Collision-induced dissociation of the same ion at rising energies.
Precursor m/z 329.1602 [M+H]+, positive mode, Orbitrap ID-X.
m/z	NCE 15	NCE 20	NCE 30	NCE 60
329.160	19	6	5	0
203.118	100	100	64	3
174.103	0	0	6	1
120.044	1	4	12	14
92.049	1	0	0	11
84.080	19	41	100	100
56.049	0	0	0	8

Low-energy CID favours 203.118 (C12H15N2O+), whereas high-energy CID favours 84.080 (C5H10N+).
{"fragments": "203.118 C12H15N2O+, 120.044 C7H6NO+, 92.049 C6H6N+, 84.080 C5H10N+", "formula": "C17H20N4O3", "smiles": "COc1nccnc1OC1CCCN(C(=O)Cc2cccnc2)C1"}
